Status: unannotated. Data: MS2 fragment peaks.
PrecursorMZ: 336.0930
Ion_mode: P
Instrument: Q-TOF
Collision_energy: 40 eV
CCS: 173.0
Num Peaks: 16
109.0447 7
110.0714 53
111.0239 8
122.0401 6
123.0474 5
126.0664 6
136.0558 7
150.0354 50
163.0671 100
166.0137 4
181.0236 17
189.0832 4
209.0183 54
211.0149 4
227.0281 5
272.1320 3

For [M+H]+ the neutral molecule weighs 336.0930 - 1.0073 = 335.0857.
Of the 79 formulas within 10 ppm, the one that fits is C14H14FN5O2S (+1.5 ppm, RDBE 10).
My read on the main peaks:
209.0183 C9H6FN2OS+, loss of C5H9N3O
181.0236 C8H6FN2S+, loss of C6H9N3O2
163.0671 C9H8FN2+, loss of C5H7N3O2S
110.0714 C5H8N3+, loss of C9H7FN2O2S
109.0447 C7H6F+, loss of C7H9N5O2S; fluorobenzyl
Compound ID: 5-ethyl-3-({[1-(3-fluorophenyl)-1H-imidazol-2-yl]sulfonyl}methyl)-1H-1,2,4-triazole; molecular formula C14H14FN5O2S; SMILES CCc1nc(CS(=O)(=O)c2nccn2-c2cccc(F)c2)n[nH]1
